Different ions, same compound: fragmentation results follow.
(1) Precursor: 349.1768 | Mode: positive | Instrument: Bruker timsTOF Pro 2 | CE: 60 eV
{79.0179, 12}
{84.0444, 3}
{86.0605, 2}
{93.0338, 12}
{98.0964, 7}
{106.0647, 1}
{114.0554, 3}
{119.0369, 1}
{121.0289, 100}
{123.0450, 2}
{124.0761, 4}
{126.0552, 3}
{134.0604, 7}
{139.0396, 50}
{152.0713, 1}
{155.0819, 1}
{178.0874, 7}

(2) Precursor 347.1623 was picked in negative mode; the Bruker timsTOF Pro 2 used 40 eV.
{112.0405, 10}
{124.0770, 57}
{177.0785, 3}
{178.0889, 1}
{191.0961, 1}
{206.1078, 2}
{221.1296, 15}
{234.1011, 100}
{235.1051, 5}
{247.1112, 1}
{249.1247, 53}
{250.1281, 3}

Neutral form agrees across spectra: 348.1695 from 349.1768 as [M+H]+; 348.1696 from 347.1623 as [M-H]-.
Formula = C18H24N2O5
Fragments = from the [M-H]- precursor, 249.1247 C13H17N2O3-; 234.1011 C12H14N2O3-; 221.1296 C12H17N2O2-; 124.0770 C7H10NO-; 112.0405 C5H6NO2-
Smiles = Cc1oc(CN(C)C(=O)C2CC(=O)N(C3CCCC3)C2)cc1C(=O)O
